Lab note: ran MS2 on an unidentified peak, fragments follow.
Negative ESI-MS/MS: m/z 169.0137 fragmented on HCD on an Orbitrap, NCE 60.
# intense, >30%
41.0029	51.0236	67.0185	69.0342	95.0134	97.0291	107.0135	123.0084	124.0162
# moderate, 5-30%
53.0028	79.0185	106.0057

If [M-H]- is correct, the neutral compound is 169.0137 + 1.0073 = 170.0210 Da.
There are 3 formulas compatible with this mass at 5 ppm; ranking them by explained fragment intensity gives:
C7H6O5 -3.2 ppm, 100%
C5H8F2O2S -1.9 ppm, 73%
C8H7FOS +4.8 ppm, 50%
Peak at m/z 107.0135: consistent with C6H3O2- from C7H6O5, impossible for C5H8F2O2S.
Top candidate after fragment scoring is C7H6O5 at -3.2 ppm with RDBE 5.
Fragment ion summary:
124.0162 C6H4O3-, loss of CHO2
123.0084 C6H3O3-, loss of formic acid (or H2O + CO) (CH2O2)
107.0135 C6H3O2-, loss of CH2O3
106.0057 C6H2O2-, loss of CH3O3
97.0291 C5H5O2-, loss of C2O3
95.0134 C5H3O2-, loss of C2H2O3
79.0185 C5H3O-, loss of C2H2O4
Substructures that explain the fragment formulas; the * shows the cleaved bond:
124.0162 *c1ccc(O)c(O)c1O
123.0084 *c1ccc(O)c(O)c1O
What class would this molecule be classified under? Benzoic acids and derivatives
Identified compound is 2,3,4-TRIHYDROXYBENZOIC ACID; C7H6O5; O=C(O)c1ccc(O)c(O)c1O
